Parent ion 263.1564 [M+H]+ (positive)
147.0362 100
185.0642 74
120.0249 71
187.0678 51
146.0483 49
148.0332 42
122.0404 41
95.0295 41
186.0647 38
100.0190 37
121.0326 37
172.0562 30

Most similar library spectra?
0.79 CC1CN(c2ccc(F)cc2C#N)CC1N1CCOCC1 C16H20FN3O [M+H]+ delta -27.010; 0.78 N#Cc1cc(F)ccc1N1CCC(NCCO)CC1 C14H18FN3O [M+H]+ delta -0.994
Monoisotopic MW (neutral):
262.1481
Which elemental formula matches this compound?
C15H19FN2O
Write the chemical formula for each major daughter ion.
185.0642 C12H8FN+, 147.0362 C8H4FN2+, 120.0249 C7H3FN+
DBE:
7
What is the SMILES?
CC(C)C1(CO)CCN(c2ccc(F)cc2C#N)C1
Which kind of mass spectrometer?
Bruker timsTOF Pro 2
CE:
60 eV
